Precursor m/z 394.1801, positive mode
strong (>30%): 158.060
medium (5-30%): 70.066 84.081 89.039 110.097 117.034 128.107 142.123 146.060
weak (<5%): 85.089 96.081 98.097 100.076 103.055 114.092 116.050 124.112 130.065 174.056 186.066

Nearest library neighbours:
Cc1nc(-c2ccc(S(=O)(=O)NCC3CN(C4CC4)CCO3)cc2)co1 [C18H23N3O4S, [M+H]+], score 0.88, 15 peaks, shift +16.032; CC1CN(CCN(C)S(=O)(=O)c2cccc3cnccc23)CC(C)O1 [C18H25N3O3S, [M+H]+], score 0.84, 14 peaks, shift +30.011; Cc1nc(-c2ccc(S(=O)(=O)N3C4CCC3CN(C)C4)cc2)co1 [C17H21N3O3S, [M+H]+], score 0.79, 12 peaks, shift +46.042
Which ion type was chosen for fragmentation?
[M+H]+
Molecular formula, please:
C19H27N3O4S
Label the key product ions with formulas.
158.060 C10H8NO+, 146.060 C9H8NO+, 142.123 C8H16NO+, 128.107 C7H14NO+, 84.081 C5H10N+
Predicted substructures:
tertiary amine; sulfonamide; benzene ring; morpholine
Propose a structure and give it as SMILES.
c1(-c2coc(C)n2)ccc(S(=O)(=O)N(C)CCN2CC(C)OC(C)C2)cc1
So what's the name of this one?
N-{2-[(2R,6S)-2,6-dimethylmorpholin-4-yl]ethyl}-N-methyl-4-(2-methyl-1,3-oxazol-4-yl)benzene-1-sulfonamide
Instrument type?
Bruker timsTOF Pro 2
Energy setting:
60 eV
Collision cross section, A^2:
198.2
